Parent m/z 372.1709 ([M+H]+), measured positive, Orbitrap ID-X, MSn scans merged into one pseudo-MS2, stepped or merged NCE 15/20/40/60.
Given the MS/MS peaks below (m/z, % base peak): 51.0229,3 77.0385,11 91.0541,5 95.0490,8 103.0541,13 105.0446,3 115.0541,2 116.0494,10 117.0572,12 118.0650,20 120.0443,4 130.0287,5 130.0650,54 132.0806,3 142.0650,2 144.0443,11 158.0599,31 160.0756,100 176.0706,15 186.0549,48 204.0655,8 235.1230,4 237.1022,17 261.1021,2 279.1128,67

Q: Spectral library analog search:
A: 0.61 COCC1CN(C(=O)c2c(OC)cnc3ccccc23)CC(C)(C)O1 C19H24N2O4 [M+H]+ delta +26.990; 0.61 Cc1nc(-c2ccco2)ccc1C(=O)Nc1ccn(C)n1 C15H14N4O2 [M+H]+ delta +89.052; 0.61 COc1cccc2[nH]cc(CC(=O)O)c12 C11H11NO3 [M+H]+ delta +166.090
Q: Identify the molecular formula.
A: C23H21N3O2
Q: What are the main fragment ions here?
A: 279.1128 C17H15N2O2+; 237.1022 C15H13N2O+; 186.0549 C11H8NO2+; 160.0756 C10H10NO+; 158.0599 C10H8NO+; 130.0650 C9H8N+; 118.0650 C8H8N+; 103.0541 C8H7+
Q: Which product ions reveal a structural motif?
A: 77.0385 = phenyl
Q: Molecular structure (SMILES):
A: CC1(CC(=O)Nc2ccccc2)Nc2ccccc2C(=O)N1c1ccccc1
Q: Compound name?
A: 2-(2-Methyl-4-oxo-3-phenyl-1,2,3,4-tetrahydro-2-quinazolinyl)-N-phenylacetamide
